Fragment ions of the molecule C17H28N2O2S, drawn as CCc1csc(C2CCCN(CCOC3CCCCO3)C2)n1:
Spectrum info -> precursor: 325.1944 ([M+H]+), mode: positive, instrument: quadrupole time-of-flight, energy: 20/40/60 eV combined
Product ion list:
67.0550	3	C5H7+
85.0653	35	C5H9O+
88.0762	8	C4H10NO+
140.0533	3	C7H10NS+
168.0846	3	C9H14NS+
223.1268	4	C12H19N2S+
241.1374	100	C12H21N2OS+
325.1947	10	C17H29N2O2S+
